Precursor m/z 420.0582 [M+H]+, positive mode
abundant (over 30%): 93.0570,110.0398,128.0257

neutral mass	419.0507
candidate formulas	C19H15ClFN3O3S (+0.6 ppm), C13H16ClFN7O2PS (+3.1 ppm), C13H11F2N5O9 (-3.7 ppm); 135 CHNOPSFCl formulas within 5 ppm
formula	C19H15ClFN3O3S
fragments	110.0398 C6H5FN+; 93.0570 C6H7N+
rdbe	13
groups	aniline nitrogen, sulfonamide, urea, benzene ring, aryl fluoride, aryl chloride
smiles	O=C(Nc1ccc(Cl)cc1)Nc1ccc(S(=O)(=O)Nc2ccc(F)cc2)cc1
instrument	Orbitrap ID-X
collision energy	NCE 60%
